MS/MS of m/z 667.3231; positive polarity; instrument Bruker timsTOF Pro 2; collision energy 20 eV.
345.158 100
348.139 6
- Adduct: [2M+Na]+
- Molecular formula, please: C20H22N2O2
- Annotate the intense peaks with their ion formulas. 345.158 C20H22N2NaO2+
